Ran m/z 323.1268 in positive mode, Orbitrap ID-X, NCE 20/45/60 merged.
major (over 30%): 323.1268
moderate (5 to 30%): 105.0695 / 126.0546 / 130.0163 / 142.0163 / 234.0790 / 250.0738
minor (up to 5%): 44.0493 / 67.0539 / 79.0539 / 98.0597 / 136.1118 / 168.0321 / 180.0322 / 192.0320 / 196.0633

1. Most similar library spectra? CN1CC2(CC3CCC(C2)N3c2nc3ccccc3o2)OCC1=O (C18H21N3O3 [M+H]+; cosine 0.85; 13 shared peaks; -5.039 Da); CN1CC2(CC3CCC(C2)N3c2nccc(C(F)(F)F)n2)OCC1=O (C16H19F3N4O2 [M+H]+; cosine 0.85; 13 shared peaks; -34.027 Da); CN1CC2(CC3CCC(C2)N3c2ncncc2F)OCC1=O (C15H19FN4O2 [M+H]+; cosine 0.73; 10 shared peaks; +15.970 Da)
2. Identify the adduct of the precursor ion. [M+H]+
3. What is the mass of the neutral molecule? 322.1197
4. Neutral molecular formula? C15H19ClN4O2
5. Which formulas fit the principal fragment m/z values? 234.0790 C12H13ClN3+; 142.0163 C5H5ClN3+; 130.0163 C4H5ClN3+; 126.0546 C6H8NO2+; 105.0695 C8H9+
6. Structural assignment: CN1CC2(CC3CCC(C2)N3c2ncc(Cl)cn2)OCC1=O
